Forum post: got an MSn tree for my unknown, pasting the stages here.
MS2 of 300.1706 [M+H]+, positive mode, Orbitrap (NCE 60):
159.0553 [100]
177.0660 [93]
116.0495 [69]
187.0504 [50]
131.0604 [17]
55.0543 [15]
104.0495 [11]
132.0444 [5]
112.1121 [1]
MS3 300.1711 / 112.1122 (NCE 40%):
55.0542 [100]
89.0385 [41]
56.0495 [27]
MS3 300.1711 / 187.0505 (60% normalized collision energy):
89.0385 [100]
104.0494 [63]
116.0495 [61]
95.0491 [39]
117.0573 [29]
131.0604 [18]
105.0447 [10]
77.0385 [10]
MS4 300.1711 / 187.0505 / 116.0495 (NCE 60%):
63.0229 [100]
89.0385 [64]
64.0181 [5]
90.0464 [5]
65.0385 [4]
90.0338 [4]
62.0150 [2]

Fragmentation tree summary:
C17H22N3O2+, minus C10H8N2O2 gives C7H14N+
C17H22N3O2+, minus C7H15N gives C10H7N2O2+, minus C2HNO2 gives C8H6N+
- Anyone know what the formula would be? C17H21N3O2
- Elucidated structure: CC1CCCN(C(=O)c2cccc(-n3cc[nH]c3=O)c2)CC1
